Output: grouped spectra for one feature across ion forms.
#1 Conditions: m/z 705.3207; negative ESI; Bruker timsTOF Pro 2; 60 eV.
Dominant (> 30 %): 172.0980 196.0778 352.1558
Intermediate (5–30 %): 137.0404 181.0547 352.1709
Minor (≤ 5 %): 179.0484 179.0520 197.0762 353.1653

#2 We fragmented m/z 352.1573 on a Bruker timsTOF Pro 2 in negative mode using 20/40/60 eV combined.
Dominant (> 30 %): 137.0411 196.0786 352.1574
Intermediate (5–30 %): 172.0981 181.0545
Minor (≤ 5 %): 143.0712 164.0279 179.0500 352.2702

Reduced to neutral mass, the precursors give 353.1640 from 705.3207 as [2M-H]-; 353.1646 from 352.1573 as [M-H]-.
1. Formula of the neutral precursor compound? C18H24FNO5
2. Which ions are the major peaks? from the [2M-H]- precursor, 196.0778 C10H11FNO2-; 181.0547 C9H8FNO2-; 172.0980 C8H14NO3-; 137.0404 C8H6FO-
3. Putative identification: 3-[3-(3-fluoro-4-methoxyphenyl)propanamido]-2-(oxan-4-yl)propanoic acid
4. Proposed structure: COc1ccc(CCC(=O)NCC(C(=O)O)C2CCOCC2)cc1F
